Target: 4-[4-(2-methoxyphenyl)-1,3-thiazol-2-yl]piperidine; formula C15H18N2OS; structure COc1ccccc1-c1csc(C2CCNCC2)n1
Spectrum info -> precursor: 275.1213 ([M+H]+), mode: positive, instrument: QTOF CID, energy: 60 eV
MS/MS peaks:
91.055 380 C7H7+
121.011 436 C7H5S+
122.019 567 C7H6S+
123.027 484 C7H7S+
133.012 459 C8H5S+
134.019 379 C8H6S+
150.014 999
151.022 552
165.026 433
177.025 636 C9H7NOS+
204.049 553 C11H10NOS+
242.065 621 C14H12NOS+
